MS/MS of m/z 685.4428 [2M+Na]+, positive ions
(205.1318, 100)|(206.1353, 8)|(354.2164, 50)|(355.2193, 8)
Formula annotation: C19H29N3O2. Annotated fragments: 354.2164 C19H29N3NaO2+; 205.1318 C10H18N2NaO+. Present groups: amide; pyrrolidine. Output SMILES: CC(=O)N(CC1CCCN1C(=O)c1cc(CC(C)C)c[nH]1)C1CC1. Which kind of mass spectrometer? Bruker timsTOF Pro 2. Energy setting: 60 eV. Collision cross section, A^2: 266.7.
